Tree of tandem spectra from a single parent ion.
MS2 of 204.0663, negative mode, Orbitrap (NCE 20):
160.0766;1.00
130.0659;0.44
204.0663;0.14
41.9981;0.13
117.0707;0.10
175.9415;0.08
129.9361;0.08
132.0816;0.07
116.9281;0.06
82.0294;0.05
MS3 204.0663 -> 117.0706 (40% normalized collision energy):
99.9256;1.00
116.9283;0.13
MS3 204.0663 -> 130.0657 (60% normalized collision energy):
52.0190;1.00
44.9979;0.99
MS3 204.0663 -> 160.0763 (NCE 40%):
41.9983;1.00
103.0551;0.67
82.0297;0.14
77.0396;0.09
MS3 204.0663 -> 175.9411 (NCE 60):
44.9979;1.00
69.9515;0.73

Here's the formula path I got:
C11H10NO3- -(C2H2O3)-> C9H8N-
C11H10NO3- -(CO2)-> C10H10NO-
Fragmented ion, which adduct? [M-H]-
Give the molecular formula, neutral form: C11H11NO3
Suggested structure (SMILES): N(CC(=O)O)C(=O)C=Cc1ccccc1
Record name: Cinnamoylglycine
